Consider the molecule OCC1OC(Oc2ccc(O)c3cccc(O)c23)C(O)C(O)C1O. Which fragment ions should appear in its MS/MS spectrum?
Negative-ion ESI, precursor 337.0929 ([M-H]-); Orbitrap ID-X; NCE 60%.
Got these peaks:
175.0399[100]
174.0321[46]
157.0294[3]
147.0452[5]
131.0501[20]
130.0423[2]
